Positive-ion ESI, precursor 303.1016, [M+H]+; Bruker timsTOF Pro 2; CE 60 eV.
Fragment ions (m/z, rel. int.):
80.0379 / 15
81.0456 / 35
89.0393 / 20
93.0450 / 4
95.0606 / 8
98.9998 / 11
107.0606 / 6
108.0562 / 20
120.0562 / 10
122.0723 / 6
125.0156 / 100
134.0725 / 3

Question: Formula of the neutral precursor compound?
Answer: C15H15ClN4O
Question: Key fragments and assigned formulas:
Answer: 125.0156 C7H6Cl+, 120.0562 C6H6N3+, 108.0562 C5H6N3+, 107.0606 C6H7N2+, 95.0606 C5H7N2+, 89.0393 C7H5+, 81.0456 C4H5N2+, 80.0379 C4H4N2+
Question: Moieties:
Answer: lactam, benzene ring, piperazine, aryl chloride
Question: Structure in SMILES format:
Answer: O=C1CN(c2cnccn2)CCN1Cc1ccc(Cl)cc1
Question: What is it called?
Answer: 1-[(4-chlorophenyl)methyl]-4-(pyrazin-2-yl)piperazin-2-one
